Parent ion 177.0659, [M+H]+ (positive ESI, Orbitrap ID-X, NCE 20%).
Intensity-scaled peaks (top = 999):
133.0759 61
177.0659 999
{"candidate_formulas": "C9H8N2O2 (+0.3 ppm)", "formula": "C9H8N2O2", "smiles": "Cc1cccc2ncc(C(=O)O)n12"}
